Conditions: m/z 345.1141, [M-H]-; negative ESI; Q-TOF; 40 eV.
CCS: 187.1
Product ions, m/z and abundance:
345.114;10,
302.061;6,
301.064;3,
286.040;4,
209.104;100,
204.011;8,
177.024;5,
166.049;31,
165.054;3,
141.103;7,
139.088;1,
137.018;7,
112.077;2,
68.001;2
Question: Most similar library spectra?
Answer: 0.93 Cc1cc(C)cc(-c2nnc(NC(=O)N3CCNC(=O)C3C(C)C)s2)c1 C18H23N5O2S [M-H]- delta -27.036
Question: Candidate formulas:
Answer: C17H21F3O2S (-0.2 ppm), C15H18N6O2S (+0.5 ppm), C9H20F2N6O4S (-6.1 ppm), C11H24ClFN4O3S (-8.1 ppm); 88 CHNOPSFCl formulas within 10 ppm
Question: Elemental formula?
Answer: C15H18N6O2S
Question: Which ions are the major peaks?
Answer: 302.061 C12H10N6O2S-; 286.040 C12H8N5O2S-; 177.024 C7H5N4S-; 141.103 C7H13N2O-
Question: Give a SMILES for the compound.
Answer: CC(C)C1C(=O)NCCN1C(=O)Nc1nnc(-c2ccccn2)s1
